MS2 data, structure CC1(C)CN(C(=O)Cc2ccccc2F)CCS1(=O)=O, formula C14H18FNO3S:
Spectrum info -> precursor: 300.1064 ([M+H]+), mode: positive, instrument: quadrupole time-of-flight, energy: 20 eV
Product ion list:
strong (>30%): 109.0452 [C7H6F+] 164.0743 [C6H14NO2S+] 300.1066 [C14H19FNO3S+]
medium (5-30%): 235.1362 [C14H18FNO+]
weak (<5%): 137.0396 [C8H6FO+] 146.0631 [C6H12NOS+] 272.1116 [C13H19FNO2S+]
